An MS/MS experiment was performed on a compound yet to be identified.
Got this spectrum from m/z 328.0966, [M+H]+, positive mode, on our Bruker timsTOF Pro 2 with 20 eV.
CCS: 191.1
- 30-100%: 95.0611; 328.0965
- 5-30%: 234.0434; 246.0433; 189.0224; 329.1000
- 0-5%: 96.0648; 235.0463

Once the [M+H]+ adduct is accounted for, M = 328.0966 - 1.0073 = 327.0893 Da.
With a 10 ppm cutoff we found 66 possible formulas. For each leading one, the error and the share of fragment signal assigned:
C11H11F2N7O3 +0.5 ppm, 94%
C13H17N3O5S +1.3 ppm, 94%
C16H14ClN5O +1.9 ppm, 94%
C15H14N5O2P +2.5 ppm, 94%
Candidates C16H14ClN5O and C11H11F2N7O3 explain the spectrum equally; C16H14ClN5O is correct (+1.9 ppm, RDBE 12).
Fragments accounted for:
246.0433 C12H9ClN3O+, loss of C4H6N2
234.0434 C11H9ClN3O+, loss of C5H6N2
189.0224 C10H6ClN2+, loss of C6H9N3O
95.0611 C5H7N2+, loss of C11H8ClN3O
Portions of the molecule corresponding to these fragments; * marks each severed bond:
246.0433 *CNC(=O)c1ccnc(-c2ccc(Cl)cc2)n1
234.0434 *NC(=O)c1ccnc(-c2ccc(Cl)cc2)n1
189.0224 *c1ccnc(-c2ccc(Cl)cc2)n1
95.0611 *Cc1c[nH]nc1C
The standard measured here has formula C16H14ClN5O and structure Cc1n[nH]cc1CNC(=O)c1ccnc(-c2ccc(Cl)cc2)n1.
